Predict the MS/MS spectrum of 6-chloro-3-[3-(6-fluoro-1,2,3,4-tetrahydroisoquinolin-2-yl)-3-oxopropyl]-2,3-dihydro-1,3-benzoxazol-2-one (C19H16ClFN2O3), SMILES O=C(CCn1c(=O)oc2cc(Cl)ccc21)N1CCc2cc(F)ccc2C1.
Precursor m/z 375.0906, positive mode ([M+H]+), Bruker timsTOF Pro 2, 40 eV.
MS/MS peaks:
+++ (above 30% of base peak): 182.0010 | ++ (5-30%): 111.0002,138.0113,152.0877 [C9H11FN+],206.0985 [C12H13FNO+] | + (below 5%): 170.0011,224.0118 [C10H7ClNO3+]
Ion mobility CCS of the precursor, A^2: 188.8
